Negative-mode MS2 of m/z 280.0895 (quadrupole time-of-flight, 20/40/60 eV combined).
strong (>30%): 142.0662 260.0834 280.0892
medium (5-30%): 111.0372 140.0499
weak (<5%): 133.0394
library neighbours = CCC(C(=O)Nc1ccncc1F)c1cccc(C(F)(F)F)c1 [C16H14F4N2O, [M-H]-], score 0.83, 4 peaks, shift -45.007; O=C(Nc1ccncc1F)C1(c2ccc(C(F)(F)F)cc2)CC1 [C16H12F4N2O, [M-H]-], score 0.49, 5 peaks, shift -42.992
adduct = [M-H]-
neutral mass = 281.0964
formula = C16H12FN3O
fragments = 260.0834 C16H10N3O-; 142.0662 C10H8N-; 140.0499 C10H6N-; 133.0394 C7H5N2O-; 111.0372 C5H4FN2-
smiles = c1cc(C#N)ccc1C1(C(=O)Nc2ccncc2F)CC1
name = 1-(4-cyanophenyl)-N-(3-fluoropyridin-4-yl)cyclopropane-1-carboxamide
